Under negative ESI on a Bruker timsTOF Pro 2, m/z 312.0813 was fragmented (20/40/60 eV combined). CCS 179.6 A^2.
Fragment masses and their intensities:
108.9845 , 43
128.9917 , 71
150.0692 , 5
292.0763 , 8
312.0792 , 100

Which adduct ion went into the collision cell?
[M-H]-
Candidate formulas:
C15H17ClFNO3 (+1.5 ppm), C9H12FN9OS (+5.2 ppm), C12H11N9S (+8.8 ppm); 52 CHNOPSFCl formulas within 10 ppm
Molecular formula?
C15H17ClFNO3
Parent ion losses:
FH (hydrogen fluoride) to 292.0763
From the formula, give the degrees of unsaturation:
7
Groups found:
carboxylic acid; amide; benzene ring; piperidine; aryl fluoride; aryl chloride
Give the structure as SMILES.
O=C(O)CCC1CCCCN1C(=O)c1ccc(Cl)cc1F
Assigned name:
3-[1-(4-chloro-2-fluorobenzoyl)piperidin-2-yl]propanoic acid
